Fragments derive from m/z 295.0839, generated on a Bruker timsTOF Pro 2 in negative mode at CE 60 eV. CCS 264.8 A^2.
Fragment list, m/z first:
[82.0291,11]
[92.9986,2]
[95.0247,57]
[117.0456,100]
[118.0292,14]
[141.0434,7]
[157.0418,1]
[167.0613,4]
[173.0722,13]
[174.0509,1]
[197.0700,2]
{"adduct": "[M-H]-", "formula": "C15H12N4O3", "smiles": "Cc1cnc(-c2cccc(NC(=O)c3ccc(=O)[nH]n3)c2)o1"}
